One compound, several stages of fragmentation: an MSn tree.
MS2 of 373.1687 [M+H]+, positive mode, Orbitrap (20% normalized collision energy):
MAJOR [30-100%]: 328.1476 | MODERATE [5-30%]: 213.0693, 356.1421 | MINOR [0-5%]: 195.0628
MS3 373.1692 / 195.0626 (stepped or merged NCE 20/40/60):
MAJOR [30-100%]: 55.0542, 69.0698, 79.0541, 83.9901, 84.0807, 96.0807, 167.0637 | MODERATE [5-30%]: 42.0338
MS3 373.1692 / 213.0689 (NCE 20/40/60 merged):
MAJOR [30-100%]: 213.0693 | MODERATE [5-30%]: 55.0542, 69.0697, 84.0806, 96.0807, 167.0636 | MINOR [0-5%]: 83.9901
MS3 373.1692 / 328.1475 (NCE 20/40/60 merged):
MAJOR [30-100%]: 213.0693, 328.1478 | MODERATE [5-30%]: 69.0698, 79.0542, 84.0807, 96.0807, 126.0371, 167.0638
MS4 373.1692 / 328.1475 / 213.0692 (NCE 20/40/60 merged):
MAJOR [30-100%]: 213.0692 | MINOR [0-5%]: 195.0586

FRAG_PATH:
C19H25N4O2S+, minus CH3NO gives C18H22N3OS+
1. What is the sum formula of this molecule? C19H24N4O2S
2. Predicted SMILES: CC(c1ccccc1)C(NC(=O)c1csc(N2CCCCC2)n1)C(N)=O
